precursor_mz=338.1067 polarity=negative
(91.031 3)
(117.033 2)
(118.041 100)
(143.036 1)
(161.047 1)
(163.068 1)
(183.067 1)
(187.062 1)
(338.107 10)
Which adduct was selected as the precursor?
[M-H]-
Suggest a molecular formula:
C17H14FN5O2
Please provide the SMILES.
O=C(NC1CCN(c2ccccc2F)C1=O)c1ccc2nc[nH]c2n1
Instrument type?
Bruker timsTOF Pro 2
Collision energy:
40 eV
Collision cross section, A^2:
184.6
